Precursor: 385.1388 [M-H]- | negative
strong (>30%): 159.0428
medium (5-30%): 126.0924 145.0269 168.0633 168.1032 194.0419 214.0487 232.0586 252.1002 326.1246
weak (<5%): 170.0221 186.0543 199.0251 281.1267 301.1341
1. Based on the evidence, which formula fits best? C18H21F3N2O4
2. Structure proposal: O=C(O)CN(Cc1ccc(C(F)(F)F)cc1)C(=O)C1CCN(C(C)=O)CC1
3. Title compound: 2-[1-(1-acetylpiperidin-4-yl)-N-{[4-(trifluoromethyl)phenyl]methyl}formamido]acetic acid
4. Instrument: Bruker timsTOF Pro 2
5. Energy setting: 40 eV
6. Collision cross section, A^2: 194.6
